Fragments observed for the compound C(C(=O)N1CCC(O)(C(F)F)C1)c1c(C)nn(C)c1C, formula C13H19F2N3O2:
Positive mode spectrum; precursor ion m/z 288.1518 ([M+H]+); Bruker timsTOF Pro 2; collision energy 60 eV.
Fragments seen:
dominant, over 30% at m/z 123.0921 [C7H11N2+].
intermediate, 5 to 30% at m/z 82.0657 [C5H8N+], 109.0765 [C6H9N2+].
minor, up to 5% at m/z 68.0501 [C4H6N+], 80.0502, 94.0657 [C6H8N+], 108.0686 [C6H8N2+].
CCS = 169.3
